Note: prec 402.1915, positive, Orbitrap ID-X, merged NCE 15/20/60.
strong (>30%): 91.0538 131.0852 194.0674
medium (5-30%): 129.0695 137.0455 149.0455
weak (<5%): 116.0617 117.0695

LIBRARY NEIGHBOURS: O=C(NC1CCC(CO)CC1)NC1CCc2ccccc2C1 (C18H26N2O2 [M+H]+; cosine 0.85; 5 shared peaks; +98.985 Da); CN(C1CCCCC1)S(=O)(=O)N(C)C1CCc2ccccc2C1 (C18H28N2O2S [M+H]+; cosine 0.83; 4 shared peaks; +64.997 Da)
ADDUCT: [M+H]+
NEUTRAL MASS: 401.1852
CANDIDATE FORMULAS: C13H29FN5O6P (+0.7 ppm), C23H23N5O2 (-2.4 ppm), C21H22F3N5 (+3.7 ppm); 44 CHNOPSFCl formulas within 5 ppm
FORMULA: C23H23N5O2
FRAGMENTS: 194.0674 C7H8N5O2+; 149.0455 C6H5N4O+; 137.0455 C5H5N4O+; 131.0852 C10H11+; 91.0538 C7H7+
DIAGNOSTIC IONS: 91.0538 = benzyl/tropylium
SMILES: O=C(Cn1ncc2c(=O)[nH]cnc21)NC(CCCc1ccccc1)c1ccccc1
